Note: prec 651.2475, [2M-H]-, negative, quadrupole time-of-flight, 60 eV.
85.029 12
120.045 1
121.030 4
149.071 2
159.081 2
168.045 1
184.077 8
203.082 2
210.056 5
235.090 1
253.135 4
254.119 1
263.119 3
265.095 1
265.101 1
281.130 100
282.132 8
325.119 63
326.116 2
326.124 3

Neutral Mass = 326.1267
Formula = C18H18N2O4
Fragments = 325.119 C18H17N2O4-, 281.130 C17H17N2O2-, 253.135 C16H17N2O-, 210.056 C13H8NO2-, 184.077 C12H10NO-, 121.030 C7H5O2-, 85.029 C4H5O2-
Smiles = C1CC(C(=O)O)N(C(=O)c2nc(-c3ccccc3)oc2C2CC2)C1
